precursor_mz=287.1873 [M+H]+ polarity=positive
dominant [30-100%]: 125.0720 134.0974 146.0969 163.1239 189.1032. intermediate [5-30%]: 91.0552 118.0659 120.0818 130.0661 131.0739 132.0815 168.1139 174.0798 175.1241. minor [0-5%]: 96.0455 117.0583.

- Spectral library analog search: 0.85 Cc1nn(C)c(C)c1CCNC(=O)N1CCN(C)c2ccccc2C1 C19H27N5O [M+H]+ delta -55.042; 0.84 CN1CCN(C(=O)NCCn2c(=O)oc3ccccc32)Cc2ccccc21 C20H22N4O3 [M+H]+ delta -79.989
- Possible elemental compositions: C16H22N4O (+2.3 ppm), C15H26O5 (+7.0 ppm), C9H19FN10 (+7.7 ppm); 11 CHNOPSFCl formulas within 10 ppm
- Composition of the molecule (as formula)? C16H22N4O
- Major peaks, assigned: 189.1032 C11H13N2O+; 163.1239 C10H15N2+; 146.0969 C10H12N+
- Characteristic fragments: 91.0552 = benzyl/tropylium
- Which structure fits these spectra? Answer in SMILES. CN1CCN(C(=O)NC2C3CNCC32)Cc2ccccc21
- Which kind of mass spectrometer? Bruker timsTOF Pro 2
- CE: 20/40/60 eV combined
- CCS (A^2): 169.5
